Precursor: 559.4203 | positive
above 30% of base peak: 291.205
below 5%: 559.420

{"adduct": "[2M+Na]+", "formula": "C15H28N2O2", "fragments": "291.205 C15H28N2NaO2+", "instrument": "Bruker timsTOF Pro 2", "collision_energy": "20/40/60 eV combined", "ccs": "243.3"}
